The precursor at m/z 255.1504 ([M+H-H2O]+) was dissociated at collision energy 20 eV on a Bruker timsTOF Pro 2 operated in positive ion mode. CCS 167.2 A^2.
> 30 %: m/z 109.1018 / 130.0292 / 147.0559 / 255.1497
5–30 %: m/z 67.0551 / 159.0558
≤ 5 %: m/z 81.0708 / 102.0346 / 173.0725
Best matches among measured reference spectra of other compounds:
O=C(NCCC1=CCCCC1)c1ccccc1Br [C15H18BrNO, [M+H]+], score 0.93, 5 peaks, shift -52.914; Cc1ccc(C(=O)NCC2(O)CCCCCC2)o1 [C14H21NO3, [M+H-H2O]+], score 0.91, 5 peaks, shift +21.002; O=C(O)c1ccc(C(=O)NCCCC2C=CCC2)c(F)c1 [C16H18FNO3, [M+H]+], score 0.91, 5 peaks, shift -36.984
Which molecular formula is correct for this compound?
C16H20N2O2
Rings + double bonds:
8
Please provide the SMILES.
O=C(NCC1(O)CCCCCC1)c1cccc(C#N)c1
What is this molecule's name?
3-cyano-N-[(1-hydroxycycloheptyl)methyl]benzamide
